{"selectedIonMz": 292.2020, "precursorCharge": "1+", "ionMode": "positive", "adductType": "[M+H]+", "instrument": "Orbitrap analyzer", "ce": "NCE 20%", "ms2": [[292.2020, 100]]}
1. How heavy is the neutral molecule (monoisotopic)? 291.1947
2. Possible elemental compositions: C16H25N3O2 (+0.2 ppm), C9H25N9S (-2.2 ppm), C11H26ClN7 (+3.1 ppm), C13H26FN3O3 (-3.8 ppm)
3. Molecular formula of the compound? C16H25N3O2
4. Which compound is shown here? 2,2-Bis((S)-4-(tert-butyl)-4,5-dihydrooxazol-2-yl)acetonitrile
5. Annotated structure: CC(C)(C)C1COC(C(C#N)C2=NC(C(C)(C)C)CO2)=N1
